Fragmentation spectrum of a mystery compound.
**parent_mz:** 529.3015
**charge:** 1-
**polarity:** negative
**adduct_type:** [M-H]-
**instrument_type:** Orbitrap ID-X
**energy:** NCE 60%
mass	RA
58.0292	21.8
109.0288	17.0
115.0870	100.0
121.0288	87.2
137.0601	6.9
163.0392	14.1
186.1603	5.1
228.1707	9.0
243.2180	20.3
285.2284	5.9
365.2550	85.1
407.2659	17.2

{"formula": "C28H42N4O6", "smiles": "C(N)CCN(CCCCNCCCNC(=O)CCc1ccc(O)c(O)c1)C(=O)CCc1ccc(O)c(O)c1", "name": "Kukoamine B"}
